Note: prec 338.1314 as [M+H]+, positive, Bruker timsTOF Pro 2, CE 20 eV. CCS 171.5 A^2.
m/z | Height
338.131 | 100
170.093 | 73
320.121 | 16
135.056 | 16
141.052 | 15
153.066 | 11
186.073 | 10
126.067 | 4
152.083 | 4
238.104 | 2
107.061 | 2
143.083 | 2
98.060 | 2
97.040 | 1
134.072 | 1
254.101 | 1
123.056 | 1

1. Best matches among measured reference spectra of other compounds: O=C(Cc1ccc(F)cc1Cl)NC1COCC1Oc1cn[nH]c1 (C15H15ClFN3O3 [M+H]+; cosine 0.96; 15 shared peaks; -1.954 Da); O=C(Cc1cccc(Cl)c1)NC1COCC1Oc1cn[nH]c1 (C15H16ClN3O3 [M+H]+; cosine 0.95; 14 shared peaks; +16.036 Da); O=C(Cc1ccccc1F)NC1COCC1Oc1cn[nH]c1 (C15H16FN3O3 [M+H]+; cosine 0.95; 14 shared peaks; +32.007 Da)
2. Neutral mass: 337.1238
3. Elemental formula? C16H17F2N3O3
4. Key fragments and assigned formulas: 320.121 C16H16F2N3O2+; 186.073 C9H10F2NO+; 153.066 C7H9N2O2+; 141.052 C8H7F2+; 126.067 C5H8N3O+
5. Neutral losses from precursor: H2O (water) to 320.121
6. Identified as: 2-(2,5-difluoro-4-methylphenyl)-N-[(3S,4S)-4-(1H-pyrazol-4-yloxy)oxolan-3-yl]acetamide
7. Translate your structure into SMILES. Cc1cc(F)c(CC(=O)NC2COCC2Oc2cn[nH]c2)cc1F
